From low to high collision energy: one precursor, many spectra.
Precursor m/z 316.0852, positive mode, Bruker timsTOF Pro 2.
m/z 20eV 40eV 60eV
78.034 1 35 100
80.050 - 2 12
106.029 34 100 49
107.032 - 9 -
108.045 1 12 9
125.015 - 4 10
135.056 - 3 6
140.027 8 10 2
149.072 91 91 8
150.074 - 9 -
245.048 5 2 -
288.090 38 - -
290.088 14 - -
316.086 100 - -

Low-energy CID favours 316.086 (C16H15ClN3O2+), whereas high-energy CID favours 78.034 (C5H4N+).
1. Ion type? [M+H]+
2. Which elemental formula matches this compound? C16H14ClN3O2
3. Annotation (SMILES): O=C1NCCN(C(=O)c2cccnc2)C1c1ccccc1Cl
4. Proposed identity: 3-(2-chlorophenyl)-4-(pyridine-3-carbonyl)piperazin-2-one
